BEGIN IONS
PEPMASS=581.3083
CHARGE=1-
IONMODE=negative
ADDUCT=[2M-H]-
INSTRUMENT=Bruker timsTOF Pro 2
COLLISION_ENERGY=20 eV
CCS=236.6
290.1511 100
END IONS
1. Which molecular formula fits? C15H21N3O3
2. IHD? 7
